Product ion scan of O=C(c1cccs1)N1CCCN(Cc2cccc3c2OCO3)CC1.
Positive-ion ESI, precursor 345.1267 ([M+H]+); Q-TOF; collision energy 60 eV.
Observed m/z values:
**30-100%** 77.0387 / 135.0446
**5-30%** 79.0543 / 105.0338 / 110.9903
Ion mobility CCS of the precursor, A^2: 173.5
